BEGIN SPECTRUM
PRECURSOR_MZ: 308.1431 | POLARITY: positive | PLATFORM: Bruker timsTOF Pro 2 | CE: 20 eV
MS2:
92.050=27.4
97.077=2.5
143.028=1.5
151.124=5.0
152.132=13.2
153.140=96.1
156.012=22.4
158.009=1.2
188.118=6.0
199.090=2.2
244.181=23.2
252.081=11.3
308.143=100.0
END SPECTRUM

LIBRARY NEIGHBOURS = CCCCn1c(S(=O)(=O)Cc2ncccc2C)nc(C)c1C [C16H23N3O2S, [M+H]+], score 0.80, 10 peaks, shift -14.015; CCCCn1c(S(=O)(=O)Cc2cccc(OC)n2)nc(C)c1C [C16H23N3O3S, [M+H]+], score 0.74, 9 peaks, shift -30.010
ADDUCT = [M+H]+
CANDIDATE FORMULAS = C9H20F3N3O5 (+1.0 ppm), C15H21N3O2S (+1.2 ppm), C10H22ClN7S (+4.0 ppm), C8H21F3N5O2P (-8.7 ppm), C11H17N9S (+10.0 ppm); 32 CHNOPSFCl formulas within 10 ppm
FORMULA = C15H21N3O2S
FRAGMENTS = 156.012 C6H6NO2S+; 153.140 C9H17N2+; 92.050 C6H6N+
SMILES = Cc1nc(S(=O)(=O)Cc2ccccn2)n(CC(C)C)c1C
